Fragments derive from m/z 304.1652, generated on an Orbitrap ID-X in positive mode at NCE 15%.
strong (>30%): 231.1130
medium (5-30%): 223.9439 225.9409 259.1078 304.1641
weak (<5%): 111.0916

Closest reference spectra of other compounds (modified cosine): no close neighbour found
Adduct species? [M+H]+
Neutral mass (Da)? 303.1583
Candidate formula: C16H21N3O3
Which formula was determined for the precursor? C16H22N3O3+
Key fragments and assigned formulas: 259.1078 C14H15N2O3+, 231.1130 C13H15N2O2+, 111.0916 C6H11N2+
Annotated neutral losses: C2H7N (dimethylamine or ethylamine) to 259.1078
How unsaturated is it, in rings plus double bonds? 8
Tentative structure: c1ccc(C(=O)N2C(C(=O)N(C)C)CC3OCCC32)nc1C
